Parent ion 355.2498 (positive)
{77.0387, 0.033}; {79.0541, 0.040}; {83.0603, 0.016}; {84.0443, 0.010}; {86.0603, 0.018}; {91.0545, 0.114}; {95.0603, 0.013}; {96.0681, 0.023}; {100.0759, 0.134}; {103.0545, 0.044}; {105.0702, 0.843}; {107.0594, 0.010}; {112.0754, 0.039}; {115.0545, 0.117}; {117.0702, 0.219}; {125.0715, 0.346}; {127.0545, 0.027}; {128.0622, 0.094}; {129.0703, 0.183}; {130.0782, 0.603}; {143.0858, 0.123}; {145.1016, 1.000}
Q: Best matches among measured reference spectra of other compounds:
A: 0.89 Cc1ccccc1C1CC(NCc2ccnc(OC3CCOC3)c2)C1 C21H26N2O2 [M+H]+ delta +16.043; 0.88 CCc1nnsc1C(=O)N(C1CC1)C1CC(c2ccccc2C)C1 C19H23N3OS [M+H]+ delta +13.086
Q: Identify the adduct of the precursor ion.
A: [M+H]+
Q: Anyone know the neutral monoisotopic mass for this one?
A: 354.2420
Q: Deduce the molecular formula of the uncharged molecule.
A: C21H30N4O
Q: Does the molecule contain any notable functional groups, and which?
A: secondary amine, tertiary amine, benzene ring, morpholine, pyrazole
Q: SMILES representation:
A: Cc1ccc2c(c1)C(NCC1OCCN(C)C1c1ccnn1C)CCC2
Q: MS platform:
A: Bruker timsTOF Pro 2
Q: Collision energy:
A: 60 eV
Q: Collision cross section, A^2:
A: 186.7
